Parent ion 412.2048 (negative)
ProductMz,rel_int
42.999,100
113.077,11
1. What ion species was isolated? [M-H]-
2. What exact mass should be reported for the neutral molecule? 413.2122
3. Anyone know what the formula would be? C21H28BN3O5
4. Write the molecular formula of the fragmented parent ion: C21H27BN3O5-
5. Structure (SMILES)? CC(C)CC(NC(=O)C(NC(=O)c1cccc(-c2ccccc2)n1)C(C)O)B(O)O
6. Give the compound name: Delanzomib
7. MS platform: Orbitrap ID-X
8. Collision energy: 60% (normalized)
